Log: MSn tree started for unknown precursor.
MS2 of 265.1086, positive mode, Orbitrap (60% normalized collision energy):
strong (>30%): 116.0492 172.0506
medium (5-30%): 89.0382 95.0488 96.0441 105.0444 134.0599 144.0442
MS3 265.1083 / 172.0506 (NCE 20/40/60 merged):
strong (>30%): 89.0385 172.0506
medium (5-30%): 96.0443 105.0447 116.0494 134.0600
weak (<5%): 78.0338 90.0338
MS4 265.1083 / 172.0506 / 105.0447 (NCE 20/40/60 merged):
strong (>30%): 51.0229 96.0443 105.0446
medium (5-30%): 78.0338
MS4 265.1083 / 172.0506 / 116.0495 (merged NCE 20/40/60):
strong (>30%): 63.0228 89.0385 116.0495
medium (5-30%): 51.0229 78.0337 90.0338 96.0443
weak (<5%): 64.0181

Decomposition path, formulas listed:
C15H13N4O+, minus C6H7N gives C9H6N3O+, minus CN2O gives C8H6N+
Precursor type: [M+H]+. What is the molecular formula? C15H12N4O. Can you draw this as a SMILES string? O=C(Nc1ccccc1)c1cn[nH]c1-c1ccccn1.
